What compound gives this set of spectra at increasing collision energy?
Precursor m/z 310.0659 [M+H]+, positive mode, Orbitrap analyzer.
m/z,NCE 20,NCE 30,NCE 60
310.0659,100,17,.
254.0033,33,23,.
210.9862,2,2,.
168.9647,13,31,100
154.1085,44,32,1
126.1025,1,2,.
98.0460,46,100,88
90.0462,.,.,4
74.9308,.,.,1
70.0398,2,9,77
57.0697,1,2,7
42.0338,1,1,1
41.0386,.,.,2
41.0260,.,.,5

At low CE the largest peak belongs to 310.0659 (C12H17BrN5+); by high CE, 168.9647 (C7H6Br+) is largest.
Q: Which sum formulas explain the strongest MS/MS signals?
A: 254.0033 C8H9BrN5+, 168.9647 C7H6Br+, 154.1085 C6H12N5+, 98.0460 C2H4N5+
Q: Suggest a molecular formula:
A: C12H16BrN5
Q: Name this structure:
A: N-(4-bromobenzyl)-2-butyl-2H-tetrazol-5-amine
Q: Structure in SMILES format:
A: C(CC)Cn1nnc(NCc2ccc(Br)cc2)n1
